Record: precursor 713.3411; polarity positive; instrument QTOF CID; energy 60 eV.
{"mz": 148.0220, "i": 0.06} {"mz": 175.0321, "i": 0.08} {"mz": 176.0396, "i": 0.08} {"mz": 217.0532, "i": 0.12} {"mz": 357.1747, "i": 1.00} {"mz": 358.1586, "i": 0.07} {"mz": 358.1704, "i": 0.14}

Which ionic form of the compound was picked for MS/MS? [2M+H]+
Formula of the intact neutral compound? C19H24N4OS
Major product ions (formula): 357.1747 C19H25N4OS+
Substructures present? alcohol; benzene ring; imidazole
Give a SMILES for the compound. OCCC1(CNc2nn3cc(-c4ccccc4)nc3s2)CCCCC1
Identify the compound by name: 2-{1-[({6-phenylimidazo[2,1-b][1,3,4]thiadiazol-2-yl}amino)methyl]cyclohexyl}ethan-1-ol
